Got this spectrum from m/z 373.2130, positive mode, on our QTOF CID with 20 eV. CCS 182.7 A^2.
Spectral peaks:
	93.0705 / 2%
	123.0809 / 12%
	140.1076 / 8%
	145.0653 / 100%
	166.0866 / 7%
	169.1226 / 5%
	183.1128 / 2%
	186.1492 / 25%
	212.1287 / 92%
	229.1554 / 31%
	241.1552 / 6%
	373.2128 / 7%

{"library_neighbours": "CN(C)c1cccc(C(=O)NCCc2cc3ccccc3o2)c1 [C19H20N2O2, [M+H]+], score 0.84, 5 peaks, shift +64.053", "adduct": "[M+H]+", "neutral_mass": "372.2049", "formula": "C21H28N2O4", "groups": "urea; benzene ring; furan", "smiles": "CCOC1CC(NC(=O)NCc2c(C)oc3ccccc23)C12CCOCC2"}
